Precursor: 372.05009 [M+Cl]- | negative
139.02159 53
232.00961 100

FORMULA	C16H19NO3S2
RDBE	8
SMILES	CC(=O)c1ccc(CCNS(=O)(=O)CCc2ccccc2)s1
INSTRUMENT	Orbitrap ID-X
COLLISION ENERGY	20% (normalized)
